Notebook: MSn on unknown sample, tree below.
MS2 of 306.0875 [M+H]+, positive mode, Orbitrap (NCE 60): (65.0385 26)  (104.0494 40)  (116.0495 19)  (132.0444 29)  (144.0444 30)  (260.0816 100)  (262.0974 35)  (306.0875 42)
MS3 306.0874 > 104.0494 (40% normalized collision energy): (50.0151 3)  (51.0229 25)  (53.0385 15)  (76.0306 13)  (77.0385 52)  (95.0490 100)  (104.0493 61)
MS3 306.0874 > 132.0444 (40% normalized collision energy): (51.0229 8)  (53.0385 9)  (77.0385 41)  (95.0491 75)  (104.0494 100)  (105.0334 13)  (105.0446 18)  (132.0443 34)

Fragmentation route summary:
C17H12N3O3+ -(C10H6N2O3)-> C7H6N+
{"formula": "C17H11N3O3", "smiles": "O=C(O)c1cccc(Nc2ncnc3c2oc2ccccc23)c1", "name": "3-([1]benzofuro[3,2-d]pyrimidin-4-ylamino)benzoic acid"}
